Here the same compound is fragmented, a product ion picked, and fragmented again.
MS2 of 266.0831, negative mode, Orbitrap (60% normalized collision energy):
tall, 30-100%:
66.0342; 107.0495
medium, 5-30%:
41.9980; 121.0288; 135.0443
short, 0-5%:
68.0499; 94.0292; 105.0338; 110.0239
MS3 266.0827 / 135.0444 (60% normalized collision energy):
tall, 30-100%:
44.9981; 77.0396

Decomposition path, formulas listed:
C13H13FNO4-, minus C5H6FNO2 gives C8H7O2-
ADDUCT: [M-H]-
FORMULA: C13H14FNO4
SMILES: O=C(O)C1CC(F)CN1C(=O)OCc1ccccc1
